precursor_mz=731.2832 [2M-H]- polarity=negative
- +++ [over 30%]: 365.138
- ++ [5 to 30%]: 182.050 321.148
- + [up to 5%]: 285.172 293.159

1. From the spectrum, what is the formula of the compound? C17H23ClN4O3
2. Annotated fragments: 321.148 C16H22ClN4O-, 285.172 C16H21N4O-, 182.050 C8H9ClN3-
3. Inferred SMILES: CC1CCC(NC(=O)c2nc(N3CCCC3)ncc2Cl)(C(=O)O)CC1
4. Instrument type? Bruker timsTOF Pro 2
5. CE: 40 eV
6. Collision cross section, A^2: 259.2
